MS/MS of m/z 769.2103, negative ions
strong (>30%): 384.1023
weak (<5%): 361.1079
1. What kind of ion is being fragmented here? [2M-H]-
2. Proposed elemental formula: C19H19N3O4S
3. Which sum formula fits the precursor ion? C38H37N6O8S2-
4. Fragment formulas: 384.1023 C19H18N3O4S-
5. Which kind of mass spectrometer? Bruker timsTOF Pro 2
6. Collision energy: 20/40/60 eV combined
7. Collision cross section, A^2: 266.2
